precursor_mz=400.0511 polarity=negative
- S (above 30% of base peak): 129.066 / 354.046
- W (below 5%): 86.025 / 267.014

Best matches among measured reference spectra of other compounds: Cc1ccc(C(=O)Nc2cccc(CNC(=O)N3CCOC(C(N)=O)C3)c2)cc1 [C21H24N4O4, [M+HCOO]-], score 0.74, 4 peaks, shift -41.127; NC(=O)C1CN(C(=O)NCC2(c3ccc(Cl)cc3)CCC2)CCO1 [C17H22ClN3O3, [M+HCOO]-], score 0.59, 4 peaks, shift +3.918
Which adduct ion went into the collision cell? [M+HCOO]-
What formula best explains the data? C14H18BrN3O3
Which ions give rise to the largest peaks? 354.046 C14H17BrN3O3-, 267.014 C11H12BrN2O-, 129.066 C5H9N2O2-
Groups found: amide; urea; benzene ring; morpholine; aryl bromide
Identify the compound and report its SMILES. CC(NC(=O)N1CCOC(C(N)=O)C1)c1ccc(Br)cc1
MS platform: Bruker timsTOF Pro 2
CE: 20 eV
Collision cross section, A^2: 185.4
